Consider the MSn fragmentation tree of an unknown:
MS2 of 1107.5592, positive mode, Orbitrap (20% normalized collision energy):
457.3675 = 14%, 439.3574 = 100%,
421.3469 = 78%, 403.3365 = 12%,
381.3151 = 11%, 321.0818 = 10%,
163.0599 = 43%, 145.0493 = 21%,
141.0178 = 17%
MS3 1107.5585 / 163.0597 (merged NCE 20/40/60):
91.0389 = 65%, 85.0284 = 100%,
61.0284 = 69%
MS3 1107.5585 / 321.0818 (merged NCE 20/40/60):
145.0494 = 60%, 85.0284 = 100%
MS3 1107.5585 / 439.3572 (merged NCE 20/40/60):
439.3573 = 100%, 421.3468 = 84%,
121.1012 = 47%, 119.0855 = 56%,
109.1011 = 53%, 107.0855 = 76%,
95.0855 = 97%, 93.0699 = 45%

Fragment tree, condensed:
C53H87O24+, minus C47H76O19 gives C6H11O5+
C53H87O24+, minus C41H70O14 gives C12H17O10+
Question: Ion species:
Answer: [M+H]+
Question: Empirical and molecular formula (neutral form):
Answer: C53H86O24
Question: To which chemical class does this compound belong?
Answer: Prenol lipids / Terpene glycosides
Question: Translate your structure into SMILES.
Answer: CC1(CO)C(OC2OC(C(=O)O)C(O)C(O)C2OC2OC(CO)C(O)C(O)C2O)CCC2(C)C1CCC1(C)C2CC=C2C3CC(C)(C)C(O)C(OC4OCC(O)C(OC5OC(CO)C(O)C(O)C5O)C4O)C3(C)CCC21C
